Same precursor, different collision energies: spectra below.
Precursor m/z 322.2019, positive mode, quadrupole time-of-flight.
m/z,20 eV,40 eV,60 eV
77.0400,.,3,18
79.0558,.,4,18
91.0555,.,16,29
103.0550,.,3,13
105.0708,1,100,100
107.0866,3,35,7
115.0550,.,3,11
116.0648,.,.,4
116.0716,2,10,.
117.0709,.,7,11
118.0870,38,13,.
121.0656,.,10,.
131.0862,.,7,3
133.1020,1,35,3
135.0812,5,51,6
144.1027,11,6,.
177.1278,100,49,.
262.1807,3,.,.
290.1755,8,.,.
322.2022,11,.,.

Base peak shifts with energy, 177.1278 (C12H17O+) first, then 105.0708 (C8H9+) at the top of the ramp.
{"adduct": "[M+H]+", "formula": "C18H27NO4", "smiles": "COC(=O)C(C)N(C)C(=O)C(C)Oc1ccc(C(C)C)c(C)c1"}
